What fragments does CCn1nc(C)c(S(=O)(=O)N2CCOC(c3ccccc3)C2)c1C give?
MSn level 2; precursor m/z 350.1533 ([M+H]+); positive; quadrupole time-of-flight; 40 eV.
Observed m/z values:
mz,intensity
124.100,999
187.054,852
139.087,568
350.154,466
144.081,328
109.077,312
164.107,277
141.012,276
